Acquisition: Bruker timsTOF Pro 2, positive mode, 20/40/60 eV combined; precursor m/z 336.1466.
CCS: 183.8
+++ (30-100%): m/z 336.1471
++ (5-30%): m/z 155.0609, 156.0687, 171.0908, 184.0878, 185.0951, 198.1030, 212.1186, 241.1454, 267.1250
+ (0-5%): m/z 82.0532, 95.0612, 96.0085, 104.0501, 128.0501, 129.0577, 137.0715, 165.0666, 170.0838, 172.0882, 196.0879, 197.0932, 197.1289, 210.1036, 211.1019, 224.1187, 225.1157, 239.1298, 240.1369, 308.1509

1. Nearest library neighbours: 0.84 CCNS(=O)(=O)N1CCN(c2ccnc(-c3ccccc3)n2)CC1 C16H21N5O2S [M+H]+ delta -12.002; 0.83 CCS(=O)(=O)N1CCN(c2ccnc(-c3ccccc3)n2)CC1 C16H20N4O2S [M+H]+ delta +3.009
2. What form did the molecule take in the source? [M+H]+
3. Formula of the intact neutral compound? C18H17N5O2
4. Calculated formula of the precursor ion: C18H18N5O2+
5. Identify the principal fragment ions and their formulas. 241.1454 C14H17N4+, 198.1030 C12H12N3+, 184.0878 C11H10N3+, 156.0687 C10H8N2+, 155.0609 C10H7N2+
6. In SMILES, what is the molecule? O=C(c1ccon1)N1CCN(c2ccnc(-c3ccccc3)n2)CC1
